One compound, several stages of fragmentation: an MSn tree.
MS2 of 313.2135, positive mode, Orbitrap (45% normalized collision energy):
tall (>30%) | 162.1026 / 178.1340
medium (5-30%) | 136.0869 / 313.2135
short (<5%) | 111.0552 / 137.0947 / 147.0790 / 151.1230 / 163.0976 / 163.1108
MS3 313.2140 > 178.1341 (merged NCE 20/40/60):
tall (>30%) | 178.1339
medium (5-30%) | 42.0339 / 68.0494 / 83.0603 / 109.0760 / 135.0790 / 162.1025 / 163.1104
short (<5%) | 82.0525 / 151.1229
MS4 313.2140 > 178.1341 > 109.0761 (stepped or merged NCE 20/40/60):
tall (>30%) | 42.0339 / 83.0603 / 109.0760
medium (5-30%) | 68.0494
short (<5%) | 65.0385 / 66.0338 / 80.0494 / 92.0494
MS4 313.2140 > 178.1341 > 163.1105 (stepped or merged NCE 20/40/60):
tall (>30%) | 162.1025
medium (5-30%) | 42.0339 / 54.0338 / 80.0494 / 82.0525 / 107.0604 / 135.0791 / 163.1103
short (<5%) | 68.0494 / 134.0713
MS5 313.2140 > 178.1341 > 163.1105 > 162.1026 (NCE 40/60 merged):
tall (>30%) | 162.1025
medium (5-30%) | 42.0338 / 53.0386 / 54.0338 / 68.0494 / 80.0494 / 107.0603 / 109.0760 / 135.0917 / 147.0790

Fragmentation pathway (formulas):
C17H25N6+ -(C7H9N3)-> C10H16N3+ -(CH3)-> C9H13N3+ -(H)-> C9H12N3+
Ionized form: [M+H]+. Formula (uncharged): C17H24N6. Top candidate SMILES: Cc1cnc(N2CCN(c3cc(C)nc(C(C)C)n3)CC2)nc1.
